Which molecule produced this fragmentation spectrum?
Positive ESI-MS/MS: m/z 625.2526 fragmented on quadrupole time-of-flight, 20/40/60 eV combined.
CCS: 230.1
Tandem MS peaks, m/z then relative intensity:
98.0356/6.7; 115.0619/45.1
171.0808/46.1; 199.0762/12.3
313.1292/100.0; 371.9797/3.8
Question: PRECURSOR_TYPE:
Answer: [2M+H]+
Question: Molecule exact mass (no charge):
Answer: 312.1222
Question: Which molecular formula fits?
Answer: C16H16N4O3
Question: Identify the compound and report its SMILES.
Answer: c1ccc(CC(=O)NCc2n[nH]c(=O)[nH]2)c2cc(OC)ccc12
